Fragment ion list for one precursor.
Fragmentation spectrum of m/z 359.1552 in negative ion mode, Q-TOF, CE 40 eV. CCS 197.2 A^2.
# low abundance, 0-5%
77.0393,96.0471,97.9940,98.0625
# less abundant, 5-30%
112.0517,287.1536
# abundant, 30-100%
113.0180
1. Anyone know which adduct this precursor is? [M-H]-
2. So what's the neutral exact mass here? 360.1620
3. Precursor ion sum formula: C18H23N4O2S-
4. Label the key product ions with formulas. 113.0180 C4H5N2S-
5. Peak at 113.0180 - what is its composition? C4H5N2S-
6. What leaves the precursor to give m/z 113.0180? C14H18N2O2
7. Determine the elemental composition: C18H24N4O2S
8. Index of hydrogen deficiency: 9
9. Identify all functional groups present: alcohol, tertiary amine, urea, benzene ring, pyrrolidine, thiazole
10. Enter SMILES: c1(C)cnc(NC(=O)N(C)CC2(O)CCN(Cc3ccccc3)C2)s1
